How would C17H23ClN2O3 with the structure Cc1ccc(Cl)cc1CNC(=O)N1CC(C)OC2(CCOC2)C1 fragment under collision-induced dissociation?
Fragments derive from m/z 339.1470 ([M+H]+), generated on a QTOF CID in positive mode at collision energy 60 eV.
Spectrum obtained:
strong (>30%): 103.0550 [C8H7+] 139.0316 [C8H8Cl+]
medium (5-30%): 77.0396 [C6H5+] 83.0504 [C5H7O+] 88.0767 [C4H10NO+]
weak (<5%): 70.0662 [C4H8N+] 80.0505 [C5H6N+] 82.0660 [C5H8N+] 94.0662 [C6H8N+] 95.0736 [C6H9N+] 98.0611 [C5H8NO+] 102.0473 [C8H6+] 110.0973 [C7H12N+] 112.1126 [C7H14N+]
Ion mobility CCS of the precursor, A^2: 181.1
